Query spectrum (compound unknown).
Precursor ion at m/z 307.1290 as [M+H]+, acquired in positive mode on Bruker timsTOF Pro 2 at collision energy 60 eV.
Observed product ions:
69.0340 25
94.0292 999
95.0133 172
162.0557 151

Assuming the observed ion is [M+H]+, M is 307.1290 - 1.0073 = 306.1217 Da.
Accurate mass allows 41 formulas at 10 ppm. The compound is C15H18N2O5 (+0.5 ppm, 8 rings plus double bonds).
Peak-by-peak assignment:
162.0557 C9H8NO2+, loss of C6H11NO3
95.0133 C5H3O2+, loss of C10H16N2O3
94.0292 C5H4NO+, loss of C10H15NO4
Q: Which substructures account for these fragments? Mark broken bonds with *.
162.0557 *Cc1nc(-c2ccco2)oc1C
94.0292 *Cc1nc(*)oc1C
Assigned: methyl 2-{2-[2-(furan-2-yl)-5-methyl-1,3-oxazol-4-yl]-N-methylacetamido}propanoate / C15H18N2O5 / COC(=O)C(C)N(C)C(=O)Cc1nc(-c2ccco2)oc1C
